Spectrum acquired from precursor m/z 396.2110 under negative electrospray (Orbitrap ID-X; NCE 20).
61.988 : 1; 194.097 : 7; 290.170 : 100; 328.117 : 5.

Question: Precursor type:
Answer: [M-H]-
Question: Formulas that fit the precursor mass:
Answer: C13H29F2N9OS (-0.3 ppm), C23H31N3OS (-1.3 ppm), C25H32ClNO (+2.6 ppm), C15H30ClF2N7O (+3.6 ppm), C15H29F6N3O2 (+4.7 ppm); 28 CHNOPSFCl formulas within 5 ppm
Question: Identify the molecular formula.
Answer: C23H31N3OS
Question: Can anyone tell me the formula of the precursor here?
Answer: C23H30N3OS-
Question: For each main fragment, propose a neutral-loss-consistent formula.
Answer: 290.170 C16H24N3S-, 194.097 C14H12N-
Question: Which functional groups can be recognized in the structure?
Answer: alcohol; tertiary amine; benzene ring
Question: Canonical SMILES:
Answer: CN(C)C1CCCCC1NC(=S)NC(c1ccccc1)C(O)c1ccccc1
